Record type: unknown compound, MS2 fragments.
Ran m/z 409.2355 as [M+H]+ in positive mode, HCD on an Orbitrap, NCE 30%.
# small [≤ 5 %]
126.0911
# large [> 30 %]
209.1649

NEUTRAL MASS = 408.2274
PRECURSOR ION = C22H29N6O2+
FRAGMENTS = 209.1649 C12H21N2O+
FORMULA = C22H28N6O2
GROUPS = amide, tertiary amine, benzene ring, piperidine, pyrimidine
SMILES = Cn1c(=O)c2ccccc2n2c(CN3CCC(C(=O)N4CCCCC4)CC3)nnc12
